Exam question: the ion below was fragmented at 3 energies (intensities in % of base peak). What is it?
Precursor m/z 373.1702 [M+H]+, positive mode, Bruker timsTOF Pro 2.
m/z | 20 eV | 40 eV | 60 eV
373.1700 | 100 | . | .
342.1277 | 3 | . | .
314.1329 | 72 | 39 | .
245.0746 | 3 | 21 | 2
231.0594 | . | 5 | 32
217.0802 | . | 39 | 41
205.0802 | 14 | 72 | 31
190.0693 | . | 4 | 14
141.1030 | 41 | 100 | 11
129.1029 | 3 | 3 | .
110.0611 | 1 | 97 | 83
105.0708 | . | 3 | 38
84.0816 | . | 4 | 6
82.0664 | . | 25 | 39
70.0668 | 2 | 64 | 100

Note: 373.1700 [C19H25N4O2S+] is the top peak at low CE, replaced by 70.0668 [C4H8N+] once the energy is high.
Fragments	314.1329 C17H20N3OS+, 245.0746 C13H13N2OS+, 231.0594 C12H11N2OS+, 217.0802 C12H13N2S+, 205.0802 C11H13N2S+, 190.0693 C11H12NS+, 141.1030 C7H13N2O+, 110.0611 C6H8NO+
Formula	C19H24N4O2S
Smiles	CNC(=O)C1CCCN1CC(=O)Nc1ncc(Cc2cccc(C)c2)s1
